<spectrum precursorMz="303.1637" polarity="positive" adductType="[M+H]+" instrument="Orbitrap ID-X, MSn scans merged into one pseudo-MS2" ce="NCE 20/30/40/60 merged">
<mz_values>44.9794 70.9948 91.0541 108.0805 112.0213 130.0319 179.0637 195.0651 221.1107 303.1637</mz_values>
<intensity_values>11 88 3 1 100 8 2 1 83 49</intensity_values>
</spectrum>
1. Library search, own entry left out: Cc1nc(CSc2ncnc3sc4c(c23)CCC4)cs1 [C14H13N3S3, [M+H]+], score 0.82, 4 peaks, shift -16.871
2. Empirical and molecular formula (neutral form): C16H22N4S
3. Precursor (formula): C16H23N4S+
4. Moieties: tertiary amine; piperidine; pyrrolidine; pyrazole; thiazole
5. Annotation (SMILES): Cc1nc(CN2C3CCC2CC(n2cc(C)cn2)C3)cs1
